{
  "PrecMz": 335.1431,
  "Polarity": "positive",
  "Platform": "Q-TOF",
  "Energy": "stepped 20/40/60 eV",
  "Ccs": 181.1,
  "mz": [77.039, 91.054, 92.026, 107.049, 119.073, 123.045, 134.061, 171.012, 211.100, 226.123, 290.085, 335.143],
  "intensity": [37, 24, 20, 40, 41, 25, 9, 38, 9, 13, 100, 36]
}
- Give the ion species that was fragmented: [M+H]+
- Formulas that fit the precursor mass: C25H18O (+0.2 ppm), C17H22N2O3S (+2.1 ppm), C10H22F3N4O3P (-7.0 ppm); 63 CHNOPSFCl formulas within 10 ppm
- Formula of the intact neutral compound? C17H22N2O3S
- Which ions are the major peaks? 290.085 C15H16NO3S+; 119.073 C8H9N+; 107.049 C7H7O+
- Suggested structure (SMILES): COc1ccc(S(=O)(=O)Nc2cc(CN(C)C)ccc2C)cc1
